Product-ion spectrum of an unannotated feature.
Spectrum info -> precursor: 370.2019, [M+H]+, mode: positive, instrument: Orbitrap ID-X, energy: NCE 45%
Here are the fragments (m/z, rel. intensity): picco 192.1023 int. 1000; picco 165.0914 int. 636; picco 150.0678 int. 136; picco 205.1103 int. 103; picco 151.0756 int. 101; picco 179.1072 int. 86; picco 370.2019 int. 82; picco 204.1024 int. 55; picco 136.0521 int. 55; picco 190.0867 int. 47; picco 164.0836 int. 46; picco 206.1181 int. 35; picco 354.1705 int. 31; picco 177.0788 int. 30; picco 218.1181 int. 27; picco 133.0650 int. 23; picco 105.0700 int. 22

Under [M+H]+, neutral M equals 370.2019 - 1.0073 = 369.1946 Da.
We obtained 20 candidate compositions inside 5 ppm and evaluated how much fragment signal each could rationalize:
C22H27NO4 +1.7 ppm, 100%
C17H28ClN5O2 +4.0 ppm, 100%
C16H28N5O3P +4.5 ppm, 100%
Tie-break: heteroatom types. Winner C22H27NO4 (+1.7 ppm, RDBE 10); runner-up C17H28ClN5O2 needs more element kinds.
Peak-by-peak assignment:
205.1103 C12H15NO2+, loss of C10H13O2
192.1023 C11H14NO2+, loss of C11H14O2
165.0914 C10H13O2+, loss of C12H15NO2
151.0756 C9H11O2+, loss of C13H17NO2
150.0678 C9H10O2+, loss of C13H18NO2
Ontology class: Alkaloids and derivatives / Protoberberine alkaloids and derivatives
Common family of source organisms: Papaveraceae
On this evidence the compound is Corydaline (C22H27NO4), SMILES COc1cc2c(cc1OC)C1C(C)c3ccc(OC)c(OC)c3CN1CC2.
Spatial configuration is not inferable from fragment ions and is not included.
